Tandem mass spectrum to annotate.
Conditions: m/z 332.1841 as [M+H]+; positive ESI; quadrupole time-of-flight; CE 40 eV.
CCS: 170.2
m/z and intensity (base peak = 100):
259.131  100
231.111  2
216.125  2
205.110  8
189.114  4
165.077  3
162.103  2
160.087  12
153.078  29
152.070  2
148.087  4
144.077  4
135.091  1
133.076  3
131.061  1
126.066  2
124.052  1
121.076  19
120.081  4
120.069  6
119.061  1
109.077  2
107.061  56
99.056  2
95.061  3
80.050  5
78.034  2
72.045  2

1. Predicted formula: C15H21N7O2
2. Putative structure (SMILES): CN(C)C(=O)Cn1nc2n(c1=O)CCN(Cc1ccnc(N)c1)C2
